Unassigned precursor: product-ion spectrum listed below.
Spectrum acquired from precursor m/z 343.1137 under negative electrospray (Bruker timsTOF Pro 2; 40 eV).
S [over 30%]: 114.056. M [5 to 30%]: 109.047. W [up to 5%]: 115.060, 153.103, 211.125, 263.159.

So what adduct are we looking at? [M-H]-. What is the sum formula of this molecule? C15H21FN2O4S. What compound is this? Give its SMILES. CCC(Cc1ccc(F)cc1)NS(=O)(=O)N1CCCC1C(=O)O.
